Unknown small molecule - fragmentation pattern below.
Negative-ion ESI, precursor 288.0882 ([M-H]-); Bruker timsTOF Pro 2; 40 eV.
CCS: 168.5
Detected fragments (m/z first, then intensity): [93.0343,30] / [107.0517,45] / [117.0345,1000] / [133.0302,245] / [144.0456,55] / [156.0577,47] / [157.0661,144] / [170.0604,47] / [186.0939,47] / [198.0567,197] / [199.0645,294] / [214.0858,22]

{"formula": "C15H15NO5", "smiles": "O=C(O)CC1CN(C(=O)c2coc3ccccc23)CCO1"}
